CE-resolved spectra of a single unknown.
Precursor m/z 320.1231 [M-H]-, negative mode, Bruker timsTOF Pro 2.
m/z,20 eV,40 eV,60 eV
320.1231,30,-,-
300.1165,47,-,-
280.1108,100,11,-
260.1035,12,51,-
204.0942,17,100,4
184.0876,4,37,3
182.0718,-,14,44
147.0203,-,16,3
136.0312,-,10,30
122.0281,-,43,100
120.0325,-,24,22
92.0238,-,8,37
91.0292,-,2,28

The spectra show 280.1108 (C13H15FN3O3-) as the strongest signal at low energy, with 122.0281 (C6H3FN2-) taking its place at high energy.
1. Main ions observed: 300.1165 C13H16F2N3O3-, 280.1108 C13H15FN3O3-, 260.1035 C13H14N3O3-, 184.0876 C11H10N3-, 182.0718 C11H8N3-, 136.0312 C6H3FN3-, 122.0281 C6H3FN2-, 92.0238 C4H2N3-
2. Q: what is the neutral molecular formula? C13H18F3N3O3
3. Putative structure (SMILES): COCC1(C(=O)O)CCCN1Cc1nccn1CC(F)(F)F
